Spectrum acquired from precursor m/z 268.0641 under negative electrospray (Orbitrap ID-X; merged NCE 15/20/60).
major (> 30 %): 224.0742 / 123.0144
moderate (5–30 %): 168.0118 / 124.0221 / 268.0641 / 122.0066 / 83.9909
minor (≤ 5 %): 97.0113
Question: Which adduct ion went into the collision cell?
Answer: [M-H]-
Question: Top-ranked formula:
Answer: C12H15NO4S
Question: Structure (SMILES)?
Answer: CC(C)(C)OC(=O)N1CCc2sc(C(=O)O)cc21
